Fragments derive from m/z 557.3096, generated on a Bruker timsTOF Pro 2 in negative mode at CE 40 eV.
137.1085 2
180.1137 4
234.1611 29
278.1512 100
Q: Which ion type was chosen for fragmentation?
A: [2M-H]-
Q: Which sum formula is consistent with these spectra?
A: C14H21N3O3
Q: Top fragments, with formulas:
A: 278.1512 C14H20N3O3-, 234.1611 C13H20N3O-, 180.1137 C9H14N3O-
Q: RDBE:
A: 6
Q: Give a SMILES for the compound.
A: C1CN(C(=O)c2c(C)nn(CCC)c2C)CC1C(=O)O
Q: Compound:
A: 1-(3,5-dimethyl-1-propyl-1H-pyrazole-4-carbonyl)pyrrolidine-3-carboxylic acid
